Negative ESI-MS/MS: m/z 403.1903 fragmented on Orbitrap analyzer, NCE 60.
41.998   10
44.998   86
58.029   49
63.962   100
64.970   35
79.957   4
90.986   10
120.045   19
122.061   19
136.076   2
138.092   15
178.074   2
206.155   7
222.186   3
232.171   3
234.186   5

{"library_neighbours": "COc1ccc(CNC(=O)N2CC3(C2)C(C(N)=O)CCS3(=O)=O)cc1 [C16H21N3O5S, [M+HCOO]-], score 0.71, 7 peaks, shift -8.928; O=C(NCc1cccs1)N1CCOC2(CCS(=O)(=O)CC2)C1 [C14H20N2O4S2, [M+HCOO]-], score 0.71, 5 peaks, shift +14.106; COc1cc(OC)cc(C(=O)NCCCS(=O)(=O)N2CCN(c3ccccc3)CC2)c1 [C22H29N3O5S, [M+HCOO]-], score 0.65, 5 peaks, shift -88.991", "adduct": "[M+HCOO]-", "formula": "C17H30N2O4S", "fragments": "64.970 HO2S-; 63.962 O2S-; 58.029 C2H4NO-", "smiles": "CC(=O)N1CC2(C1)C(C(=O)NC(C)(C)CC(C)(C)C)CCS2(=O)=O", "name": "2-acetyl-5,5-dioxo-N-(2,4,4-trimethylpentan-2-yl)-5lambda6-thia-2-azaspiro[3.4]octane-8-carboxamide"}
